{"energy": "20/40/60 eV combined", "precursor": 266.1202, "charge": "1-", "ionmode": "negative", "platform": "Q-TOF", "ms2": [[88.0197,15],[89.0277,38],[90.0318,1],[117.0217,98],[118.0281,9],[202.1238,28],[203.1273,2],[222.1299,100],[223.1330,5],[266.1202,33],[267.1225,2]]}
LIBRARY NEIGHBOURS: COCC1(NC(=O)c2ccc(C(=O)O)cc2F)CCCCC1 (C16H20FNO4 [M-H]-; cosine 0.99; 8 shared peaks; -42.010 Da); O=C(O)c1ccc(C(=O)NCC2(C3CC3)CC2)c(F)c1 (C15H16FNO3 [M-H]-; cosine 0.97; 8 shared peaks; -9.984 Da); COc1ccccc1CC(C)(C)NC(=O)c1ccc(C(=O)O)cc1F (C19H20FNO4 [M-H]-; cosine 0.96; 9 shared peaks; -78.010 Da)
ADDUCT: [M-H]-
NEUTRAL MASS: 267.1271
FORMULA: C14H18FNO3
GROUPS: carboxylic acid; amide; benzene ring; aryl fluoride
SMILES: CCC(C)(CC)NC(=O)c1ccc(C(=O)O)cc1F
